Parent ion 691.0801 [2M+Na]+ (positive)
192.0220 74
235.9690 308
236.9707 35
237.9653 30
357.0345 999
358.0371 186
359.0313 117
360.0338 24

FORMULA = C15H14N2O3S2
PRECURSOR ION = C30H28N4NaO6S4+
SMILES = COc1cccc(CS(=O)Cc2noc(-c3ccsc3)n2)c1
INSTRUMENT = Bruker timsTOF Pro 2
COLLISION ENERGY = stepped 20/40/60 eV
CCS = 248.5
